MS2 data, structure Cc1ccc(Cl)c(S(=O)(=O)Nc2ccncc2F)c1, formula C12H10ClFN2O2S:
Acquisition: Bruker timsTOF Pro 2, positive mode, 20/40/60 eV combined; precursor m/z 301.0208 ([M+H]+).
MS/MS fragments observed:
++, 5 to 30%	89.0389 [C7H5+], 93.0451 [C5H5N2+], 99.0001
+++, over 30%	85.0324, 112.0437, 125.0158 [C7H6Cl+], 301.0217 [C12H11ClFN2O2S+]
